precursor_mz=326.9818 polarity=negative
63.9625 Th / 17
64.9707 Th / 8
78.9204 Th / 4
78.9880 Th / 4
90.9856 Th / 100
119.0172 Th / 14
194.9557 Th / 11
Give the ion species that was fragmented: [M-H]-
Neutral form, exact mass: 327.9881
Give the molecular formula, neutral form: C12H13BrN2O2S
Signature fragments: 78.9204 = bromide
Name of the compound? 5-bromo-2-{[(1,1-dioxo-1lambda6-thiolan-2-yl)methyl]amino}benzonitrile
2D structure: c1c(Br)ccc(NCC2CCCS2(=O)=O)c1C#N
Instrument: Bruker timsTOF Pro 2
Which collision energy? 40 eV
CCS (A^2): 162.6
